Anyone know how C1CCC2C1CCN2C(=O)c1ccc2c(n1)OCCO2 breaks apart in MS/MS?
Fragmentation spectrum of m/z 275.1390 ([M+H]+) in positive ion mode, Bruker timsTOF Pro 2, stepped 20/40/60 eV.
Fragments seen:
{"MZ": [80.013,95.086,136.040,164.035,181.061,193.061,275.140], "abundance": [17.9,3.0,100.0,36.5,12.9,12.2,64.4], "annotation": ["C4H2NO+","C7H11+","C7H6NO2+","C8H6NO3+","C8H9N2O3+","C9H9N2O3+","C15H19N2O3+"]}
